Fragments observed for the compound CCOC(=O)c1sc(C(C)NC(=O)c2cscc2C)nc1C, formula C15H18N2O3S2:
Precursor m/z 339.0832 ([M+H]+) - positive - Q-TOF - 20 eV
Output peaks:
<5%: 142.0328 200.0562
5-30%: 127.0017 170.0273
>30%: 125.0058 198.0588 339.0838
